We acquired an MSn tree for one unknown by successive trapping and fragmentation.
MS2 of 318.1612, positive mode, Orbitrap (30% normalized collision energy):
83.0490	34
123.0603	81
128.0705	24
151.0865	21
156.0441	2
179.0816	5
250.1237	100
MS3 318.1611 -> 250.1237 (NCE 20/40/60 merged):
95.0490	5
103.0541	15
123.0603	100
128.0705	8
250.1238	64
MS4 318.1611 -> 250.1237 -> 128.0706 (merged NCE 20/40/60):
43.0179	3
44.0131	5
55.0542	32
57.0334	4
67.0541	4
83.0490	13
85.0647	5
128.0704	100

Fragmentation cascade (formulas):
C17H21FN3O2+ -(C3H4N2)-> C14H17FNO2+ -(C8H7F)-> C6H10NO2+
1. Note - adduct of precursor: [M+H]+
2. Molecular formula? C17H20FN3O2
3. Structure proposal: Cc1ccc(CNC(=O)C2OCCC2Cn2cccn2)cc1F
